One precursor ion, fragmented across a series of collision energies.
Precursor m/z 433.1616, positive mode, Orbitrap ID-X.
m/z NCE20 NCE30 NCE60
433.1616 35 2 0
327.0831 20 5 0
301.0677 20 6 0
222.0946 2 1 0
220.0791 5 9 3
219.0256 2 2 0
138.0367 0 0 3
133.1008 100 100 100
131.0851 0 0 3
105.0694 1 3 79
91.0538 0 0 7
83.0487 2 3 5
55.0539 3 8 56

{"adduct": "[M+H]+", "fragments": "327.0831 C14H19N2O3S2+, 301.0677 C12H17N2O3S2+, 133.1008 C10H13+, 105.0694 C8H9+, 55.0539 C4H7+", "formula": "C22H28N2O3S2", "name": "5-CYCLOBUTANECARBONYL-N-[1-(4-ETHYLPHENYL)ETHYL]-4H,5H,6H,7H-THIENO[3,2-C]PYRIDINE-2-SULFONAMIDE", "smiles": "CCc1ccc(C(C)NS(=O)(=O)c2cc3c(s2)CCN(C(=O)C2CCC2)C3)cc1"}
